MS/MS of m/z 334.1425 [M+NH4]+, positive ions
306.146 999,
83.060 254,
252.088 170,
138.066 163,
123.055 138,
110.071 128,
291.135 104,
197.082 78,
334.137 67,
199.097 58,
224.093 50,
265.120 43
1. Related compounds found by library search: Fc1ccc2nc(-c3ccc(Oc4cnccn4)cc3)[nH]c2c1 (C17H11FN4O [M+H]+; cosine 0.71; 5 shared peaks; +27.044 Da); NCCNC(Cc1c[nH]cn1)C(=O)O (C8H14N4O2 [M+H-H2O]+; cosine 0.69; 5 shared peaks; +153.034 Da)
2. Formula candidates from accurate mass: C16H17ClN4O (-1.3 ppm), C13H20N2O5S (-2.0 ppm), C12H18FN4O3P (-4.4 ppm); 31 CHNOPSFCl formulas within 5 ppm
3. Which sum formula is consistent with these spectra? C13H20N2O5S
4. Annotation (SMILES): CCC1(NC(=O)c2cc(S(N)(=O)=O)c(C)o2)CCOCC1
5. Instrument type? Orbitrap ID-X
6. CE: NCE 20%
